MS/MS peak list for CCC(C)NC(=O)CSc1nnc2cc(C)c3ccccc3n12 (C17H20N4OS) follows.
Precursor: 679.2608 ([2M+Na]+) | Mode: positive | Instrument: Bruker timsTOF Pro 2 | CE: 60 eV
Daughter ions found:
>30%: 168.046 [C6H11NNaOS+] 351.126 [C17H20N4NaOS+]
5-30%: 206.070 [C11H9N3Na+]
<5%: 278.037 [C15H8N3OS+]
Ion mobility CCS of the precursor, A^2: 255.4
